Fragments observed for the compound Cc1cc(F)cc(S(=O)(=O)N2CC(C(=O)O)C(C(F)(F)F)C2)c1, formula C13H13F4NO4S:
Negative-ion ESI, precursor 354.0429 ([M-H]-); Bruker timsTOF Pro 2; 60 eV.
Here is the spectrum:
79.9822 (0.052)(H2NO2S-)  89.0401 (0.156)(C7H5-)  108.0389 (0.138)(C4H6F2O-)  109.0468 (1.000)(C4H7F2O-)  124.0572 (0.253)  125.0410 (0.115)  173.0075 (0.222)(C7H6FO2S-)  188.0187 (0.109)(C7H7FNO2S-)
Ion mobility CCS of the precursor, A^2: 163.6
